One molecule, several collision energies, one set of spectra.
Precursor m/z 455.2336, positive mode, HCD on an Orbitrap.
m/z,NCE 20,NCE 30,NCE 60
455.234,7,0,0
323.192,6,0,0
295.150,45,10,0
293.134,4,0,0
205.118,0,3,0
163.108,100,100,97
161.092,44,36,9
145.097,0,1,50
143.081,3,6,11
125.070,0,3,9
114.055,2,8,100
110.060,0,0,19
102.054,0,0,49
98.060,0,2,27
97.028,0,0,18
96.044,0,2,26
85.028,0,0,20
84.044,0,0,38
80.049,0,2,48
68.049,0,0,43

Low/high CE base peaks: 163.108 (C6H15N2O3+) / 114.055 (C5H8NO2+).
- Note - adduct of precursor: [M+H]+
- Peak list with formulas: 295.150 C11H23N2O7+, 163.108 C6H15N2O3+, 161.092 C6H13N2O3+, 145.097 C6H13N2O2+, 143.081 C6H11N2O2+, 114.055 C5H8NO2+, 110.060 C6H8NO+, 102.054 C4H8NO2+
- Which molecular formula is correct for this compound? C17H34N4O10
- Can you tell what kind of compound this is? Organic oxygen compounds > Organooxygen compounds > Carbohydrates and carbohydrate conjugates
- Proposed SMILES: NCC1OC(OC2C(N)CC(N)C(O)C2OC2OC(CO)C(O)C2O)C(N)C(O)C1O
- Which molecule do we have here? ribostamycin
- Known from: Streptomyces ribosidificus, Streptomyces fradiae
